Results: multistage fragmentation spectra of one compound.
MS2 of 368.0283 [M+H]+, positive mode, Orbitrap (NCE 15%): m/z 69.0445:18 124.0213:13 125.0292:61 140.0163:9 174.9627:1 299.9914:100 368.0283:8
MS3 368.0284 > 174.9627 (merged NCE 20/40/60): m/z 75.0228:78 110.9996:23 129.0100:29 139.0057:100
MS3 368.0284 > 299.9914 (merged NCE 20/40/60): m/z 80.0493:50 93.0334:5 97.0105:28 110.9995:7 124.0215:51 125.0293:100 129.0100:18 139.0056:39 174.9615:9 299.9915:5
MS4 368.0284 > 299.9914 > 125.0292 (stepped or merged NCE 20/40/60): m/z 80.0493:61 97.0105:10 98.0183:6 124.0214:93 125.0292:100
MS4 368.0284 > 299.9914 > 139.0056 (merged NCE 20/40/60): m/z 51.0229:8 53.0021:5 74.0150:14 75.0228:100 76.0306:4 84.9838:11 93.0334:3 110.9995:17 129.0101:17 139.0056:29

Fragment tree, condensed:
C15H15ClN3O2S2+ -(C3H4N2)-> C12H11ClNO2S2+ -(C6H4ClO2S)-> C6H7NS+
Elemental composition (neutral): C15H14ClN3O2S2. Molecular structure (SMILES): c1(S(=O)(=O)NCC(c2ccsc2)n2cccn2)ccccc1Cl.
